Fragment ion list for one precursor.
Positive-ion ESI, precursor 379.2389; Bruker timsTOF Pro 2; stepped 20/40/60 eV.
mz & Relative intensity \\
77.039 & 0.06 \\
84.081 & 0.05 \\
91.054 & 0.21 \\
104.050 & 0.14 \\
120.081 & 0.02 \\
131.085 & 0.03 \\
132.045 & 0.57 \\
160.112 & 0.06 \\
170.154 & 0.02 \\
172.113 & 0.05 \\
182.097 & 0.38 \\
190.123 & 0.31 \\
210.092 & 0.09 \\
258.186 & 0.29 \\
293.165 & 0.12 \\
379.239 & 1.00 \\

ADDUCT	[M+H]+
PRECURSOR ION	C24H31N2O2+
DIAGNOSTIC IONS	91.054 = benzyl/tropylium, 84.081 = tetrahydropyridinium (piperidine type), 77.039 = phenyl
FORMULA	C24H30N2O2
SMILES	O=C(Nc1ccccc1)C(c1ccccc1)N1CCC(OC2CCCC2)CC1
